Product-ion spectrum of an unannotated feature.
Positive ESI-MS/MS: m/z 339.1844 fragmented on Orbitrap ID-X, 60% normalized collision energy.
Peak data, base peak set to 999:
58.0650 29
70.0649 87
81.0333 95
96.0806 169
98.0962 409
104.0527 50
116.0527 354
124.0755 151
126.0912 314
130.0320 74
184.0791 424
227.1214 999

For [M+H]+ the neutral molecule weighs 339.1844 - 1.0073 = 338.1771.
16 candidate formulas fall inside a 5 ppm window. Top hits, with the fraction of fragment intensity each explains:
C11H27ClN8S +1.0 ppm, 80%
C16H26N4O2S -1.5 ppm, 100%
C9H23FN10OS +3.0 ppm, 100%
C13H27FN4O3S -4.9 ppm, 100%
Tied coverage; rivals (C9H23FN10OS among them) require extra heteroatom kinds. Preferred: C16H26N4O2S, -1.5 ppm, RDBE 6.
Candidate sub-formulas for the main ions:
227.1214 C11H19N2OS+, loss of C5H8N2O
184.0791 C9H14NOS+, loss of C7H13N3O
126.0912 C7H12NO+, loss of C9H15N3OS
124.0755 C7H10NO+, loss of C9H17N3OS
116.0527 C5H10NS+, loss of C11H17N3O2
98.0962 C6H12N+, loss of C10H15N3O2S
96.0806 C6H10N+, loss of C10H17N3O2S
Pieces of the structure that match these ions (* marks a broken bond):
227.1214 *CN1CCCC(C(=O)N2CCSCC2)C1
126.0912 *CN1CCCC(C(*)=O)C1
124.0755 *CN1CCCC(C(*)=O)C1
98.0962 *CN1CCCC(*)C1
The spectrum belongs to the C16H26N4O2S compound CC(C)c1noc(CN2CCCC(C(=O)N3CCSCC3)C2)n1.
